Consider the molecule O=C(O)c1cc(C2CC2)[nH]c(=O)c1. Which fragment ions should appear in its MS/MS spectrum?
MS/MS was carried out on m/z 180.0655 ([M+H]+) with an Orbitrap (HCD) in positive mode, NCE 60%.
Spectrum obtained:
79.054 999
95.049 413
69.033 342
89.038 315
91.054 289
116.049 264 C8H6N+
77.038 237
106.065 224 C7H8N+
